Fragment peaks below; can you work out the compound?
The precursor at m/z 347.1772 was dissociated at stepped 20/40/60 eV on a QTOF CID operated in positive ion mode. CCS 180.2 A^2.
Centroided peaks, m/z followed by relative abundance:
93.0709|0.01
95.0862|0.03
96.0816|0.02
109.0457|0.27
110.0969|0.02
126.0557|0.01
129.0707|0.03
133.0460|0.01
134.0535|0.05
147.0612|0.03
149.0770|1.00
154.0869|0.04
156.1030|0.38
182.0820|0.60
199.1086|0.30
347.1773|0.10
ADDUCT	[M+H]+
NEUTRAL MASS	346.1693
FORMULA	C19H23FN2O3
GROUPS	lactone, urea, benzene ring, piperidine, aryl fluoride
SMILES	C12(CCOC1=O)CCN(C(=O)NC1CCCc3cc(F)ccc31)CC2
